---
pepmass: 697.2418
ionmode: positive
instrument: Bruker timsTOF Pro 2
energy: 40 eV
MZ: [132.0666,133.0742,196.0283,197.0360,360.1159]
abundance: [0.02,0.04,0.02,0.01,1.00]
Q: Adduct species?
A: [2M+Na]+
Q: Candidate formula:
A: C16H20FN3O2S
Q: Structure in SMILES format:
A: Cc1ccc(F)c2c1N(S(=O)(=O)c1cn(C(C)C)cn1)CCC2
